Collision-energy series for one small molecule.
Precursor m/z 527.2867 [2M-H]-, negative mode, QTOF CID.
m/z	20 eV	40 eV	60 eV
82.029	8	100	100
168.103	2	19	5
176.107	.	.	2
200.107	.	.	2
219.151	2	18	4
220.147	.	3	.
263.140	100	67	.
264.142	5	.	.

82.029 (C4H4NO-) becomes the base peak at high energy, while 263.140 (C14H19N2O3-) holds that role at low energy.
1. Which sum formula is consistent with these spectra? C14H20N2O3
2. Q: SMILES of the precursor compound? Cc1cc(CN2C(C(=O)O)CC3CCCCC32)no1
